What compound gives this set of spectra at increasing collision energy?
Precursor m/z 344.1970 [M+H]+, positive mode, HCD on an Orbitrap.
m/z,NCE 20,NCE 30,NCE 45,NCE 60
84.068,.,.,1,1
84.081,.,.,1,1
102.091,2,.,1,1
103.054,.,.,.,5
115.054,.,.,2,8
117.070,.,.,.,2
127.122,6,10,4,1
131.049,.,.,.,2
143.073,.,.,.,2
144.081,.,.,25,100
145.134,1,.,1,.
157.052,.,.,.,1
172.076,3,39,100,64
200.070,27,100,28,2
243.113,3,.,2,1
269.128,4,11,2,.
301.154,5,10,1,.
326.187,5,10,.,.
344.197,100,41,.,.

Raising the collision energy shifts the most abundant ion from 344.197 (C19H26N3O3+) to 144.081 (C10H10N+).
1. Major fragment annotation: 326.187 C19H24N3O2+; 269.128 C16H17N2O2+; 200.070 C12H10NO2+; 172.076 C11H10NO+; 144.081 C10H10N+; 127.122 C7H15N2+
2. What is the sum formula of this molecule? C19H25N3O3
3. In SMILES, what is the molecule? CC(O)CN1CCN(C(=O)c2c(C)c(=O)n(C)c3ccccc23)CC1
